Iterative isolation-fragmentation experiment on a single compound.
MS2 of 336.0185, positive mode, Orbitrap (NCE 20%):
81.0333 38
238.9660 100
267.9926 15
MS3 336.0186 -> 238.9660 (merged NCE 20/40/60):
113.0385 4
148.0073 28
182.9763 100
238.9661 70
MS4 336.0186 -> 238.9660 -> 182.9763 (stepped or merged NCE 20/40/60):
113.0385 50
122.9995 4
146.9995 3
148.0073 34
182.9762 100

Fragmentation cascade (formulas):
C16H12Cl2NO3+ -(C5H7NO)-> C11H5Cl2O2+ -(C2O2)-> C9H5Cl2+
adduct: [M+H]+
formula: C16H11Cl2NO3
smiles: O=C(NCc1ccco1)c1ccc(-c2ccc(Cl)c(Cl)c2)o1
